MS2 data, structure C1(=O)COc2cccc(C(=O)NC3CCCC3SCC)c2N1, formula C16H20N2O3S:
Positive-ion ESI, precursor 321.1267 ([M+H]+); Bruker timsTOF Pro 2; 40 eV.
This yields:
[92.0499|0.07[C6H6N+] 120.0448|0.05[C7H6NO+] 129.0737|0.05[C7H13S+] 148.0396|0.24[C8H6NO2+] 176.0346|1.00[C9H6NO3+]]
